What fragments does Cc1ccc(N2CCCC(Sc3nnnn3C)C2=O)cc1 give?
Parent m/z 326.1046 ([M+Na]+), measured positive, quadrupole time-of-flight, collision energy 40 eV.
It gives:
picco 217.0116 int. 14
picco 210.0901 int. 100
picco 160.1144 int. 67
picco 138.0932 int. 99
